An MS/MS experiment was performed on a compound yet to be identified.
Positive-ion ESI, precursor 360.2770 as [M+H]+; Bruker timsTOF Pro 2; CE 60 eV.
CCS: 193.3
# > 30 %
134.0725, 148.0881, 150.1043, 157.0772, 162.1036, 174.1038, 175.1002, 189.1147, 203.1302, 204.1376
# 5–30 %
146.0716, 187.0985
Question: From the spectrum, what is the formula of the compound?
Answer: C20H33N5O
Question: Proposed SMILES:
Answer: Cc1nc(C(=O)N(C)C2CC(C)(C)C2)nc(N2CCC(N(C)C)C2)c1C
